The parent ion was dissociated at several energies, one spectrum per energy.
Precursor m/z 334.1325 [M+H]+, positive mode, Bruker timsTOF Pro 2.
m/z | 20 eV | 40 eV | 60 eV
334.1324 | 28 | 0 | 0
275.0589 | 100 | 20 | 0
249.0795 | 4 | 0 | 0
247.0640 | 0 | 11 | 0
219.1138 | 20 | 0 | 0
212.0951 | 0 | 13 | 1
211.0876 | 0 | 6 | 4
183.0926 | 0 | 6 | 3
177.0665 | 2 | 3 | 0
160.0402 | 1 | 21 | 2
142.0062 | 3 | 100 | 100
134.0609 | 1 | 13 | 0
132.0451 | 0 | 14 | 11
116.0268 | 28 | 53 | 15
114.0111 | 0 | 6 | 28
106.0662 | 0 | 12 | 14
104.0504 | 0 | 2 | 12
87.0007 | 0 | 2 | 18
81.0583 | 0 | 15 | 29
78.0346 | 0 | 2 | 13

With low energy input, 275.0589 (C14H12ClN2O2+) is the prominent product ion; with high energy input, 142.0062 (C6H5ClNO+) is.
Exercise: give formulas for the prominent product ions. 275.0589 C14H12ClN2O2+, 247.0640 C13H12ClN2O+, 160.0402 C9H6NO2+, 142.0062 C6H5ClNO+, 134.0609 C8H8NO+, 132.0451 C8H6NO+, 116.0268 C5H7ClN+, 114.0111 C5H5ClN+
Composition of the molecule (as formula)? C17H20ClN3O2
SMILES: Cc1ccc(NC(=O)c2cc(Cl)cn2C)cc1C(=O)NC(C)C
Name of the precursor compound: 4-chloro-1-methyl-N-{4-methyl-3-[(propan-2-yl)carbamoyl]phenyl}-1H-pyrrole-2-carboxamide
